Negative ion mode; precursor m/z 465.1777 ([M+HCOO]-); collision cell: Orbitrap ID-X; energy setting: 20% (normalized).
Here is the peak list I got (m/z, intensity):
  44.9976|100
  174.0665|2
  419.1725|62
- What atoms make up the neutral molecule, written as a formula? C23H24N4O4
- How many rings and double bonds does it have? 14
- Which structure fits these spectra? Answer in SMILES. Cc1ccccc1-c1noc(N2CCC(C(=O)NCc3ccc4c(c3)OCO4)CC2)n1
- Compound: N-[(2H-1,3-BENZODIOXOL-5-YL)METHYL]-1-[3-(2-METHYLPHENYL)-1,2,4-OXADIAZOL-5-YL]PIPERIDINE-4-CARBOXAMIDE
